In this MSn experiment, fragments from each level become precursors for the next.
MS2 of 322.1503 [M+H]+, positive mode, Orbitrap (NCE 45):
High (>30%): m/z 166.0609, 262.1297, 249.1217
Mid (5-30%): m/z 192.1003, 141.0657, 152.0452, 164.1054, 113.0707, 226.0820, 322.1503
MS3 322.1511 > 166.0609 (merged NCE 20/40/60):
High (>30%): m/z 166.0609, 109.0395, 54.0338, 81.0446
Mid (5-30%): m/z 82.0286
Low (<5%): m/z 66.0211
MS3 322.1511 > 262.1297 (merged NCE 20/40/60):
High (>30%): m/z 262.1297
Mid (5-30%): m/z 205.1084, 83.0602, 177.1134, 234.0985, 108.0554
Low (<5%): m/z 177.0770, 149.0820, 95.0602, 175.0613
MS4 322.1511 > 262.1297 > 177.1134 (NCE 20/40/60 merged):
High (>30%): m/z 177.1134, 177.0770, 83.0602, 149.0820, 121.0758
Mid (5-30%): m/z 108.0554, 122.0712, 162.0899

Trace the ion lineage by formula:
C14H20N5O4+ -(C2H4O2)-> C12H16N5O2+
formula: C14H19N5O4
smiles: COC(=O)Cn1c(N2CCCC2)nc2c1c(=O)n(C)c(=O)n2C
